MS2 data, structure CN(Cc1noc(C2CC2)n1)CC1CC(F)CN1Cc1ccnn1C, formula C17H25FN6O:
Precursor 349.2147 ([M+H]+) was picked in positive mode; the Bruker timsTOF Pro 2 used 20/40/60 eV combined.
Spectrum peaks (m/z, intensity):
strong (>30%): 95.0614 196.1256
medium (5-30%): 239.1673 349.2147
weak (<5%): 143.0987
